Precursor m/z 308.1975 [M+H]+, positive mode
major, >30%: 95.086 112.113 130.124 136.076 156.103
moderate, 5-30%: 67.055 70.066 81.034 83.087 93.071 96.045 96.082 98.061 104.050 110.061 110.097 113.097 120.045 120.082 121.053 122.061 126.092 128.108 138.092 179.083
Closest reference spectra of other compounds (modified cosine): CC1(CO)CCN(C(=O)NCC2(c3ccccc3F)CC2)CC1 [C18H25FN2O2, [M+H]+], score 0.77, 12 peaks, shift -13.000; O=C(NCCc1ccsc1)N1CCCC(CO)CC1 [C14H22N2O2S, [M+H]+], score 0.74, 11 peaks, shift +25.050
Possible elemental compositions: C16H25N3O3 (+2.1 ppm), C10H26N7O2P (+5.4 ppm), C14H22FN7 (-6.0 ppm), C16H28ClF2N (+7.8 ppm), C11H23F2N7O (-9.7 ppm); 14 CHNOPSFCl formulas within 10 ppm
What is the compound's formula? C16H25N3O3
Which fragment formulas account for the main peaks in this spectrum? 156.103 C8H14NO2+, 136.076 C8H10NO+, 130.124 C7H16NO+, 122.061 C7H8NO+, 112.113 C7H14N+, 104.050 C7H6N+, 95.086 C7H11+, 83.087 C6H11+
Assigned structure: COc1ncccc1CCNC(=O)N1CC(C)C(C)(CO)C1
Which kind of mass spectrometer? Bruker timsTOF Pro 2
Collision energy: 40 eV
CCS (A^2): 174.8
